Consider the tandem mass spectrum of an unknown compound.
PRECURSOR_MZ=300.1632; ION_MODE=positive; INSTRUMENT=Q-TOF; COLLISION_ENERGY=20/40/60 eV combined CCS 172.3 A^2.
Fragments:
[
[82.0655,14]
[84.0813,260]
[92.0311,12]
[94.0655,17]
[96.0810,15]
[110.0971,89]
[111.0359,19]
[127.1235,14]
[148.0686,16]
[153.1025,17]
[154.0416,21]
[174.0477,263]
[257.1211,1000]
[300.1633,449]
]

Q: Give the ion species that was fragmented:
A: [M+H]+
Q: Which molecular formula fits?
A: C13H19F2N5O
Q: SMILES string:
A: CN1CC=C(CNC(=O)Nc2cnn(CC(F)F)c2)CC1
